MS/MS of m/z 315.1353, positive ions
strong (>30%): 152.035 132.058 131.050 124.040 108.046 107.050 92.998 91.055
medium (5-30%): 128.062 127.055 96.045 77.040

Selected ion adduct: [M+H]+. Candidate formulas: C18H14N6 (+0.1 ppm), C17H18N2O4 (+4.4 ppm), C14H22N2O4S (-6.4 ppm), C13H22F3O3P (+6.9 ppm), C12H27ClN2OS2 (+8.6 ppm); 48 CHNOPSFCl formulas within 10 ppm. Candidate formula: C17H18N2O4. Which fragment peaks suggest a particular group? 91.055 = benzyl/tropylium, 77.040 = phenyl. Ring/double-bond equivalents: 10. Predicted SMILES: COc1cc(=O)[nH]cc1C(=O)N1CCCC1c1ccc(O)cc1. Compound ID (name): 5-[2-(4-hydroxyphenyl)pyrrolidine-1-carbonyl]-4-methoxy-1,2-dihydropyridin-2-one. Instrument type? Bruker timsTOF Pro 2. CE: 60 eV.
